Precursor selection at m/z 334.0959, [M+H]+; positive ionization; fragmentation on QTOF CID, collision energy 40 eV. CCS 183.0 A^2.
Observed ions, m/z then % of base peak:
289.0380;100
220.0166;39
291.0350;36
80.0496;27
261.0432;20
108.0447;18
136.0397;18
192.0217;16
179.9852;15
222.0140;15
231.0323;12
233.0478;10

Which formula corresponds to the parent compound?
C16H16ClN3O3
Can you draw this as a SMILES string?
CCNC(=O)c1cc(Cl)ccc1NC(=O)c1ccn(C)c(=O)c1
